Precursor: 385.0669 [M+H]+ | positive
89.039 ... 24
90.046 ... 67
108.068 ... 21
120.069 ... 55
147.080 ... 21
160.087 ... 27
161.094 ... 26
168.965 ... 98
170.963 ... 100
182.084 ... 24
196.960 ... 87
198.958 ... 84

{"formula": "C18H17BrN4O", "precursor_ion": "C18H18BrN4O+", "fragments": "196.960 C8H6BrO+; 168.965 C7H6Br+; 90.046 C7H6+", "smiles": "Cc1ccc(Br)c(C(=O)Nc2ccc(-n3nc(C)cc3C)nc2)c1", "instrument": "Bruker timsTOF Pro 2", "collision_energy": "60 eV", "ccs": "187.6"}
